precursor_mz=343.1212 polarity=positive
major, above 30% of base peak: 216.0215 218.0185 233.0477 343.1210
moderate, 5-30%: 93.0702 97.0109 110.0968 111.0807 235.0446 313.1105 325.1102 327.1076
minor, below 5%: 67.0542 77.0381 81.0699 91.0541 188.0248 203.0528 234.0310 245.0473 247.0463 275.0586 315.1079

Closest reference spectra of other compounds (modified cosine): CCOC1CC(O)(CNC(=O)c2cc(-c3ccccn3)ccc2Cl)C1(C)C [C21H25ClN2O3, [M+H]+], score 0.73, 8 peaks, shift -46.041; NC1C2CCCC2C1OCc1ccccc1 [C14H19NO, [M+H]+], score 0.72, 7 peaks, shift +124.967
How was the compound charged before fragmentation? [M+H]+
Neutral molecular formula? C19H19ClN2O2
Peak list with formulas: 325.1102 C19H18ClN2O+; 233.0477 C12H10ClN2O+; 216.0215 C12H7ClNO+
Determine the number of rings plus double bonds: 11
Groups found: amide, benzene ring, pyridine, aryl chloride
Canonical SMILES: O=C(NCC1CC12CCOC2)c1cc(-c2ccccn2)ccc1Cl
Instrument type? Bruker timsTOF Pro 2
Which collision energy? 20 eV
Collision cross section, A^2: 176.0
